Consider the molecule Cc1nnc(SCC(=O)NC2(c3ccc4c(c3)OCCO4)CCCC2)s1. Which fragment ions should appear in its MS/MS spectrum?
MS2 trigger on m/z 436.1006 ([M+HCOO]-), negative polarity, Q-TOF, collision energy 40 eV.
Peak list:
peak_list = [(114.9974, 8), (130.9728, 100, "C3H3N2S2-"), (169.9608, 4), (186.9855, 16), (187.9966, 7, "C5H6N3OS2-"), (229.0677, 12), (290.0875, 4)]
